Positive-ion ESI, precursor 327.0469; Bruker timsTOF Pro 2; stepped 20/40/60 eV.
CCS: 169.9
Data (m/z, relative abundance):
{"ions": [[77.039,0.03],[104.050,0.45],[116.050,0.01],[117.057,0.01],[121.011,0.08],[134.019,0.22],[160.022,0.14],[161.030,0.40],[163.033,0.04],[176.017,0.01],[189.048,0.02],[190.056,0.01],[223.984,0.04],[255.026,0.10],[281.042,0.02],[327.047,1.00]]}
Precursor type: [M+H]+. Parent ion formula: C13H15N2O4S2+. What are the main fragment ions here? 255.026 C10H11N2O2S2+, 161.030 C9H7NS+, 160.022 C9H6NS+. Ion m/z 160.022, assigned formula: C9H6NS+. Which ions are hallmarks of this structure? 77.039 = phenyl. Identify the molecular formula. C13H14N2O4S2. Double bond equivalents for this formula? 8. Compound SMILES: CC(C(=O)O)N(C)S(=O)(=O)c1csc(-c2ccccc2)n1. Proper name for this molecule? 2-(N-methyl-2-phenyl-1,3-thiazole-4-sulfonamido)propanoic acid.
